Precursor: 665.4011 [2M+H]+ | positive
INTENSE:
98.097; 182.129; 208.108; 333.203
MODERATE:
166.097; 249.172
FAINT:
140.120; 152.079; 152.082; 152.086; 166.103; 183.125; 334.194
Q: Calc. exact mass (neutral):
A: 332.1961
Q: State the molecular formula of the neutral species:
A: C16H24N6O2
Q: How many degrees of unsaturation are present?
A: 8
Q: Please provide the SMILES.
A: N(C(=O)N1CCCCCC1c1noc(C)n1)c1cnn(CCC)c1
Q: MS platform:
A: Bruker timsTOF Pro 2
Q: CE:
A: 40 eV
Q: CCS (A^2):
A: 271.7
